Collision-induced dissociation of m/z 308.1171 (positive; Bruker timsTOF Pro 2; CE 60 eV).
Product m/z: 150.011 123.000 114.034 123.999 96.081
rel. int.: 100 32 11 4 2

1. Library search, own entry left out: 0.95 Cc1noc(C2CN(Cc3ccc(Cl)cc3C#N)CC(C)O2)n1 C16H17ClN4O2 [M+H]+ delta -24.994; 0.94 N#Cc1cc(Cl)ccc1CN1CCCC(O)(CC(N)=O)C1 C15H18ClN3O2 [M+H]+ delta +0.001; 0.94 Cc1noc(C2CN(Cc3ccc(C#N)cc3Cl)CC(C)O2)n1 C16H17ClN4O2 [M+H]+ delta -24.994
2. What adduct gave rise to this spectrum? [M+H]+
3. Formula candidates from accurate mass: C15H18ClN3O2 (+3.5 ppm), C13H14FN5O3 (+5.7 ppm), C10H15F6N3O (-6.9 ppm); 42 CHNOPSFCl formulas within 10 ppm
4. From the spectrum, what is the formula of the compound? C15H18ClN3O2
5. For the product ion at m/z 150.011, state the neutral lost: C7H14N2O2
6. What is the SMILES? OC1(CC(N)=O)CCCN(Cc2ccc(C#N)cc2Cl)C1
